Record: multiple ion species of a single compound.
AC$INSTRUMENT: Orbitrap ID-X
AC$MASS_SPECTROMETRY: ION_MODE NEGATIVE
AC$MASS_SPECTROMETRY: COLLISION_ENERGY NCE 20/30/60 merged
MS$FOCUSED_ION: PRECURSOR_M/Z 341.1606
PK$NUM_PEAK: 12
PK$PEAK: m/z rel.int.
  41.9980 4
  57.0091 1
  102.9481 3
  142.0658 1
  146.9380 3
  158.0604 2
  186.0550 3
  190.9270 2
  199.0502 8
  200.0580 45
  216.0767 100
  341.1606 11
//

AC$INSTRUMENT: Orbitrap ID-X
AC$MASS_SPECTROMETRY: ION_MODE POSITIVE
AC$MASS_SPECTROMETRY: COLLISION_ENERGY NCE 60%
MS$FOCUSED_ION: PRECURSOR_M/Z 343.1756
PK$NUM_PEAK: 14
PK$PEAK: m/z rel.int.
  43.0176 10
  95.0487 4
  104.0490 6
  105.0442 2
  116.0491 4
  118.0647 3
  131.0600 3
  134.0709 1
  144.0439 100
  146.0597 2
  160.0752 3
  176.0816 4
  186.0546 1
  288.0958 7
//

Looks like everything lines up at 342.1679 from 341.1606 as [M-H]-, 342.1683 from 343.1756 as [M+H]+ neutral.
{"formula": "C18H22N4O3", "fragments": "from the [M-H]- precursor, 216.0767 C11H10N3O2-, 200.0580 C11H8N2O2-, 199.0502 C11H7N2O2-, 41.9980 CNO-", "smiles": "Cc1onc(-c2ccccc2)c1C(=O)NNC(=O)NC1CCCCC1"}
